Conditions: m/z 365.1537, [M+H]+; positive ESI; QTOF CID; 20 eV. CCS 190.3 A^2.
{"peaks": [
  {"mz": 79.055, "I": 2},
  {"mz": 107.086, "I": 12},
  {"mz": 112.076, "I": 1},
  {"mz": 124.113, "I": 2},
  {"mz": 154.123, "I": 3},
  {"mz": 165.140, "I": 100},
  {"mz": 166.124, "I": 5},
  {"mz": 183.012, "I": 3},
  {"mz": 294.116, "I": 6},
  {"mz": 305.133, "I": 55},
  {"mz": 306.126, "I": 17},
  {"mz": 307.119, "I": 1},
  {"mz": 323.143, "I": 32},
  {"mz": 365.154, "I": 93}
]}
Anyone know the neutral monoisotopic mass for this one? 364.1457. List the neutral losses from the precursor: C2H2O (ketene) to 323.143. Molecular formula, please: C18H24N2O4S. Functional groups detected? amide, benzene ring, pyrrolidine. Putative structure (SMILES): S(C)(=O)(=O)c1ccc(C(=O)N2CCCC2C2CCCN2C(C)=O)cc1.
